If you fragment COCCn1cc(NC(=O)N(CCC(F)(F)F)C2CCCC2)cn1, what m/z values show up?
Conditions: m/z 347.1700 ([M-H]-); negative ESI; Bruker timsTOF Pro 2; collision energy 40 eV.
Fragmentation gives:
81.0334|61 / 81.0455|11 C4H5N2- / 107.0113|2 C4H2F3- / 108.0201|9 C4H2N3O- / 118.0410|5 C6H4N3- / 120.0814|29 C8H10N- / 133.0276|4 C6H4F3- / 134.0352|4 C6H4N3O- / 136.0319|21 / 139.0510|8 C6H7N2O2-
140.0828|100 C6H10N3O- / 143.0364|7 / 161.0455|5 C7H5N4O- / 166.0625|11 C7H8N3O2- / 175.0876|3 / 192.0781|5 C9H10N3O2- / 219.0884|38
CCS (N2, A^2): 186.9
